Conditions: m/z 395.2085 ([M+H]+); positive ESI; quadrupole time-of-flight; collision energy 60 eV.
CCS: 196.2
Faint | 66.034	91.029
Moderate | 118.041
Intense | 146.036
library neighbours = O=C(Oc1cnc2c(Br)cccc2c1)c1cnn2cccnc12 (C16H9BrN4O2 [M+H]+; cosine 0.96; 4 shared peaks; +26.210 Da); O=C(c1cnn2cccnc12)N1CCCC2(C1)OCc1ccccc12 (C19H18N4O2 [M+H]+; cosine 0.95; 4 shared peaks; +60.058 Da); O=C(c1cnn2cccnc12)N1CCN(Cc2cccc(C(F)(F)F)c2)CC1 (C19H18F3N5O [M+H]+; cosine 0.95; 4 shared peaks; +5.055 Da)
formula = C22H26N4O3
fragments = 146.036 C7H4N3O+, 118.041 C6H4N3+
smiles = COc1cc(CCC2CCN(C(=O)c3cnn4cccnc34)CC2)cc(OC)c1
name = 4-[2-(3,5-dimethoxyphenyl)ethyl]-1-{pyrazolo[1,5-a]pyrimidine-3-carbonyl}piperidine
